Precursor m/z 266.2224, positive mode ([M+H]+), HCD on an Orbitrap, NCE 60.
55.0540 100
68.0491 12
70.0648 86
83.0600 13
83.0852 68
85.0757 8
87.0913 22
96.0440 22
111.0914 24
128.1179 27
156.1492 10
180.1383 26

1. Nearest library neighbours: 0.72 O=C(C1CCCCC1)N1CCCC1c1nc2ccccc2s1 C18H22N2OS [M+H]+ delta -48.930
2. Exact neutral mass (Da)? 265.2154
3. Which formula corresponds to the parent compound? C15H27N3O
4. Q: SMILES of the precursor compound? O=C(CC1CCCC1)N1CCC(N2CCNCC2)C1
